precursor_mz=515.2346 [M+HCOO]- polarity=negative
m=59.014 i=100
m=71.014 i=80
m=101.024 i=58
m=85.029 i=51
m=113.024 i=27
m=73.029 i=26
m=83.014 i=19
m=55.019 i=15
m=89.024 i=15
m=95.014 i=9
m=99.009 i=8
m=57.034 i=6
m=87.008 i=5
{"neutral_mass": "470.2363", "formula": "C20H38O12", "smiles": "CC(C)CCC(O)CCOC1OC(CO)C(O)C(O)C1OC1OC(CO)C(O)C(O)C1O", "instrument": "Orbitrap ID-X", "collision_energy": "NCE 60"}
